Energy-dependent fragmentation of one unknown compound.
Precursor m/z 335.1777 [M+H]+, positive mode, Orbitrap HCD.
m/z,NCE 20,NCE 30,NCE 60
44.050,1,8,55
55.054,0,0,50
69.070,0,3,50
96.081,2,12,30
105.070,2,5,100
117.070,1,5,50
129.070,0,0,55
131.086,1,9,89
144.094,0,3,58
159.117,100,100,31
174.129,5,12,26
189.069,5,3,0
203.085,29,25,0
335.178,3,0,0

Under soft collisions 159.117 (C12H15+) leads; under hard collisions 105.070 (C8H9+) leads.
{"fragments": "203.085 C8H15N2O2S+; 174.129 C12H16N+; 159.117 C12H15+; 144.094 C11H12+; 131.086 C10H11+; 129.070 C10H9+; 117.070 C9H9+; 105.070 C8H9+", "formula": "C18H26N2O2S", "smiles": "CC(C)(CC#N)CS(=O)(=O)N1CC(c2ccccc2C)CC1C"}
